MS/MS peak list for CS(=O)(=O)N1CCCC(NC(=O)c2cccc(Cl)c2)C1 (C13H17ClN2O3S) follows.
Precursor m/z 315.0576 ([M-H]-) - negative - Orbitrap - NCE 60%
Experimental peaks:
mz,intensity,formula
41.9981,100,CNO-
63.9619,30,O2S-
76.9697,4,CHO2S-
78.9728,9,HNO2S-
78.9853,28,CH3O2S-
93.9962,53,CH4NO2S-
111.0001,6,C6H4Cl-
125.0714,12,C6H9N2O-
154.0059,4,C7H5ClNO-
237.0792,11,C12H14ClN2O-
